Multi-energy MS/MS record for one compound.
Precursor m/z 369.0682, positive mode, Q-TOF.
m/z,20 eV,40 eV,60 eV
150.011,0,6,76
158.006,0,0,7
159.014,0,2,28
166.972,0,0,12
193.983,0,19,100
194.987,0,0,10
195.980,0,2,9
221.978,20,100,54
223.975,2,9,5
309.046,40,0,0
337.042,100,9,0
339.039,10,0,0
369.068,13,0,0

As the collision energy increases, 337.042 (C15H14ClN2O3S+) gives way to 193.983 (C9H5ClNS+) as the dominant ion.
ADDUCT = [M+H]+
FRAGMENTS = 337.042 C15H14ClN2O3S+; 309.046 C14H14ClN2O2S+; 221.978 C10H5ClNOS+; 193.983 C9H5ClNS+; 159.014 C9H5NS+
FORMULA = C16H17ClN2O4S
SMILES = COCCN(CC(=O)OC)C(=O)c1csc(-c2ccc(Cl)cc2)n1
NAME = methyl 2-{1-[2-(4-chlorophenyl)-1,3-thiazol-4-yl]-N-(2-methoxyethyl)formamido}acetate
